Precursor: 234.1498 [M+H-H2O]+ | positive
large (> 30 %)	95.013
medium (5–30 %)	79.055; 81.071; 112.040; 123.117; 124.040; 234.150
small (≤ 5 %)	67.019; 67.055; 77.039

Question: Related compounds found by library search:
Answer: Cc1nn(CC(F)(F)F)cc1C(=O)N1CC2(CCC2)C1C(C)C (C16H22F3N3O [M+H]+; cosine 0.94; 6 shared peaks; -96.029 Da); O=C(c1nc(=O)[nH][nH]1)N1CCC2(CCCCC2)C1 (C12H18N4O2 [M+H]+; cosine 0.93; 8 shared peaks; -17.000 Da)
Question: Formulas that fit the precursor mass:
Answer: C14H21NO3 (+3.8 ppm), C12H23F2NS (+4.6 ppm), C9H22ClN5O (+7.2 ppm), C8H22N5O2P (+7.9 ppm), C7H18FN7O2 (+9.9 ppm); 9 CHNOPSFCl formulas within 10 ppm
Question: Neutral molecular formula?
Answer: C14H21NO3
Question: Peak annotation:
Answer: 112.040 C5H6NO2+; 95.013 C5H3O2+; 81.071 C6H9+
Question: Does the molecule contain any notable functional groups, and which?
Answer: amide; alcohol; furan
Question: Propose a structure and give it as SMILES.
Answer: CC(O)(CNC(=O)c1ccoc1)C1CCCCC1
Question: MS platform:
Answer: Bruker timsTOF Pro 2
Question: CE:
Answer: stepped 20/40/60 eV
Question: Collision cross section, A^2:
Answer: 155.1
